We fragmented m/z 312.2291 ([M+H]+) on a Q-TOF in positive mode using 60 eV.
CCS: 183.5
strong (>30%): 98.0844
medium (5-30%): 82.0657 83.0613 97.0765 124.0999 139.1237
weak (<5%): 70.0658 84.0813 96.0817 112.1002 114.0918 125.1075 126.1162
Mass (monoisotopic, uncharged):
311.2209
What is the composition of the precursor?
C16H30N3O3+
MolecularFormula:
C16H29N3O3
What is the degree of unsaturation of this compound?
4
Please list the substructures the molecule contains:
carboxylic acid, amide, tertiary amine, piperazine
What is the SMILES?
C(=O)(O)C(CC)N1CCN(CC(=O)NC2CCCCC2)CC1
Putative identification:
2-{4-[(cyclohexylcarbamoyl)methyl]piperazin-1-yl}butanoic acid
